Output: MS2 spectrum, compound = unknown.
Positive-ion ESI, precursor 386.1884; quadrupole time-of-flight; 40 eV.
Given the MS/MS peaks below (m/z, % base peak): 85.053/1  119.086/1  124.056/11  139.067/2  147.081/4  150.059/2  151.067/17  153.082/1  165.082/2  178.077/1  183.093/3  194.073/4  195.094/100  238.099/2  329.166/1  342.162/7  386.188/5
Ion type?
[M+H]+
Identify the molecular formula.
C21H24FN3O3
Please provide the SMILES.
Cc1cc2c(cc1C)OC(C(=O)NCc1cnc(N3CCOCC3)c(F)c1)C2
